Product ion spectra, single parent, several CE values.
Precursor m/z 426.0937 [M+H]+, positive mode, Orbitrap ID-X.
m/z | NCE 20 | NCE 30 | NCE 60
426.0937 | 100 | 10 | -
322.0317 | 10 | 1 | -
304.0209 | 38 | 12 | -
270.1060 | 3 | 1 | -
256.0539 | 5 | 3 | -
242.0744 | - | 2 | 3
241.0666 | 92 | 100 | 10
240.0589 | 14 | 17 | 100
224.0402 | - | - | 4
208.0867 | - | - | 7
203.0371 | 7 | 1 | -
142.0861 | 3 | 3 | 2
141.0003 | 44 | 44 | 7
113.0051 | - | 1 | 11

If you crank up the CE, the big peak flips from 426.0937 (C21H20N3O3S2+) to 240.0589 (C13H10N3S+).
Q: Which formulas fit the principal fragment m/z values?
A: 304.0209 C13H10N3O2S2+; 240.0589 C13H10N3S+; 141.0003 C6H5O2S+; 113.0051 C5H5OS+
Q: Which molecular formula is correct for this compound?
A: C21H19N3O3S2
Q: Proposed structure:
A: Cc1c(NS(=O)(=O)c2ccccc2OCC)cccc1-c1nc2cccnc2s1
